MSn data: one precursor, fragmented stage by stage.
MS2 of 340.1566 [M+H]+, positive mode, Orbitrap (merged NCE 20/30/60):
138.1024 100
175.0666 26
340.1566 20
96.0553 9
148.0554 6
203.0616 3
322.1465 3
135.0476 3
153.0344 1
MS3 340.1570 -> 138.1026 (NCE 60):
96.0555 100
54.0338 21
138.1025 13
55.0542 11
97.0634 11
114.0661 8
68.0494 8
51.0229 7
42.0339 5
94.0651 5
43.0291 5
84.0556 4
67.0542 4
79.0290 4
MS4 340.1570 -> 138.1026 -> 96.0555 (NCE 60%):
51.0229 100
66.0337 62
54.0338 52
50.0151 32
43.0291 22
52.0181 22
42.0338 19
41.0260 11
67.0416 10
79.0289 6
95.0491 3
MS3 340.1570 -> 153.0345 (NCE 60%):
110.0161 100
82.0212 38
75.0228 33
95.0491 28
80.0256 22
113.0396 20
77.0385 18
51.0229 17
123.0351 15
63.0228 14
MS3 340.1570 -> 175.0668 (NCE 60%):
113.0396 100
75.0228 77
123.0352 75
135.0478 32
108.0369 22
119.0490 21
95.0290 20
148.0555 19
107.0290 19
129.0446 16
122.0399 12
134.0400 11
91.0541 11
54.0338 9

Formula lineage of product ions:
C18H19FN5O+ -(C11H7FN2O)-> C7H12N3+ -(C3H6)-> C4H6N3+
C18H19FN5O+ -(C8H11N3O)-> C10H8FN2+
Formula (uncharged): C18H18FN5O
Proposed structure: O=C(Cc1ccn(-c2ccc(F)cc2)n1)Nc1cc2n(n1)CCCC2
